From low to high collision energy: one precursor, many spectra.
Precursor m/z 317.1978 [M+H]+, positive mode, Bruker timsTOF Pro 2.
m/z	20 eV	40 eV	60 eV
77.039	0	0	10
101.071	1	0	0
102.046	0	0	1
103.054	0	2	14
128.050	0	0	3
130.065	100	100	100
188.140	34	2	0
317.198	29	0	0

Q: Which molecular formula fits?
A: C17H24N4O2
Q: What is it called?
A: 2-[({4-[(1H-indol-4-yl)methyl]morpholin-2-yl}methyl)(methyl)amino]acetamide
Q: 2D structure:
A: CN(CC(N)=O)CC1CN(Cc2cccc3[nH]ccc23)CCO1
